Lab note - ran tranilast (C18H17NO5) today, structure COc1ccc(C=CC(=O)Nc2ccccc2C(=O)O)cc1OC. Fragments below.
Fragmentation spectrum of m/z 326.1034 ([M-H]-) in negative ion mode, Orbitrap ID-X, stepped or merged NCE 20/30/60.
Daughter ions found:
Dominant	223.063, 251.058 [C15H9NO3-], 266.081 [C16H12NO3-], 282.113 [C17H16NO3-], 326.102 [C18H16NO5-]
Intermediate	92.050 [C6H6N-], 133.029 [C8H5O2-], 144.045 [C9H6NO-]
